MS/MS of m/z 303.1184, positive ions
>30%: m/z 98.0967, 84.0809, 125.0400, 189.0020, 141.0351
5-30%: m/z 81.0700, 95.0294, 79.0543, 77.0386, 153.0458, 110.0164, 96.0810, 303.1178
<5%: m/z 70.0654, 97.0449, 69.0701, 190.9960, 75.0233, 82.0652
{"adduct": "[M+H]+", "formula": "C13H19FN2O3S", "fragments": "189.0020 C7H6FO3S+; 125.0400 C7H6FO+; 98.0967 C6H12N+; 95.0294 C6H4F+; 84.0809 C5H10N+; 81.0700 C6H9+; 79.0543 C6H7+; 77.0386 C6H5+", "smiles": "COc1ccc(S(=O)(=O)NCC2CCCCN2)cc1F", "instrument": "Bruker timsTOF Pro 2", "collision_energy": "40 eV", "ccs": "170.5"}
